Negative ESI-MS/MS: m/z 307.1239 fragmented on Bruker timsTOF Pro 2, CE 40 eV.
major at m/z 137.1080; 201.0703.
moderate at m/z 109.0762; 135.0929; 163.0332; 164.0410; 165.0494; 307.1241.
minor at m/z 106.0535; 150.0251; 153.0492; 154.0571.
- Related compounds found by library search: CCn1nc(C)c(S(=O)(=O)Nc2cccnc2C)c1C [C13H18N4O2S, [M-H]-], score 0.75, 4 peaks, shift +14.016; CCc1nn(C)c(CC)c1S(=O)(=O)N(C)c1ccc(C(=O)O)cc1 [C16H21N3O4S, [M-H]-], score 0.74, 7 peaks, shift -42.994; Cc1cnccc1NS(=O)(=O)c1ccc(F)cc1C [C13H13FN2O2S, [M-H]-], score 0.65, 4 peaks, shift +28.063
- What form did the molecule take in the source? [M-H]-
- Assigned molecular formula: C14H20N4O2S
- Which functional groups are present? sulfonamide; pyridine; pyrazole
- Library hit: 3,5-diethyl-1-methyl-N-(4-methylpyridin-3-yl)-1H-pyrazole-4-sulfonamide
- Translate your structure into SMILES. CCc1nn(C)c(CC)c1S(=O)(=O)Nc1cnccc1C
